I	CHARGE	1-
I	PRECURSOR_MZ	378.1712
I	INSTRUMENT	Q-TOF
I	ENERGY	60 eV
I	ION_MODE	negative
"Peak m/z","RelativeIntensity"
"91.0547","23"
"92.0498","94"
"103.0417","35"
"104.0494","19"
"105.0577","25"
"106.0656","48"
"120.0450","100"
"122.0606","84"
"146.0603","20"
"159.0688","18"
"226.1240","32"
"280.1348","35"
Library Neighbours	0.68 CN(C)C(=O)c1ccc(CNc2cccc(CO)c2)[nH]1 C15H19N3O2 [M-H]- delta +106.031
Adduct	[M-H]-
Candidate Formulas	C23H25NO4 (+0.3 ppm), C15H26F5NO4 (+0.7 ppm), C17H26N5O3P (+3.0 ppm), C21H22FN5O (-6.2 ppm), C15H30ClN5O2S (-6.3 ppm); 68 CHNOPSFCl formulas within 10 ppm
Formula	C23H25NO4
Precursor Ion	C23H24NO4-
Fragments	122.0606 C7H8NO-; 120.0450 C7H6NO-; 92.0498 C6H6N-
Groups	carboxylic acid, amide, benzene ring
Smiles	O=C(Nc1cccc(COCCc2ccccc2)c1)C1CC2(C1)CC2C(=O)O
